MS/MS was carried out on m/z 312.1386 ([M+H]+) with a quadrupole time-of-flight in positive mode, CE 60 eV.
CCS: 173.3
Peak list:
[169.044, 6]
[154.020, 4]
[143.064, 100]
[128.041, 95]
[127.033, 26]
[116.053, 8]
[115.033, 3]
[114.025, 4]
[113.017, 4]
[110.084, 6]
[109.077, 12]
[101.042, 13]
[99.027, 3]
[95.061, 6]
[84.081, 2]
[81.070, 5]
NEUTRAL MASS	311.1304
PRECURSOR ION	C14H22N3O3S+
FRAGMENTS	169.044 C7H9N2OS+; 143.064 C6H11N2S+; 128.041 C5H8N2S+; 127.033 C5H7N2S+; 110.084 C6H10N2+; 109.077 C6H9N2+; 95.061 C5H7N2+; 81.070 C6H9+
FORMULA	C14H21N3O3S
RDBE	6
GROUPS	carboxylic acid; urea; thiazole
SMILES	CCc1nc(NC(=O)NC2CCC(C(=O)O)CC2)sc1C
